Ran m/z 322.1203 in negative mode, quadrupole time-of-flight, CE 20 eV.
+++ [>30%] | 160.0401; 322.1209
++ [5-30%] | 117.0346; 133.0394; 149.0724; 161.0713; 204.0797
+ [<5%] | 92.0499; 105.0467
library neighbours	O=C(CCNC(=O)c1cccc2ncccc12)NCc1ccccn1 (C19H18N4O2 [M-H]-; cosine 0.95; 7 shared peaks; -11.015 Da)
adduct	[M-H]-
formula	C18H17N3O3
fragments	204.0797 C10H10N3O2-, 161.0713 C9H9N2O-, 160.0401 C9H6NO2-, 149.0724 C8H9N2O-, 117.0346 C8H5O-
groups	amide, benzene ring, pyridine, furan
smiles	O=C(CCNC(=O)c1coc2ccccc12)NCc1ccccn1
